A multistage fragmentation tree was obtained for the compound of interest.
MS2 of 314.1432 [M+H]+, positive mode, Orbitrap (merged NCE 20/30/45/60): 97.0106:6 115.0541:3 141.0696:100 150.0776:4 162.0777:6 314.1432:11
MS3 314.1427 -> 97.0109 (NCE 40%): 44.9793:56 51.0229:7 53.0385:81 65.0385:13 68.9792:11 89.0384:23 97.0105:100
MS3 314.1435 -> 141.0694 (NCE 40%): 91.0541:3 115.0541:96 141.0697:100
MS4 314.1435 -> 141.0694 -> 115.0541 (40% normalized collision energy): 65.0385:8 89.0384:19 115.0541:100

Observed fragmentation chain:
C16H20N5S+ -(C5H11N5S)-> C11H9+ -(C2H2)-> C9H7+
From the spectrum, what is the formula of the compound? C16H19N5S
Report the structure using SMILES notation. Cn1nnnc1SCCCNCc1cccc2ccccc12
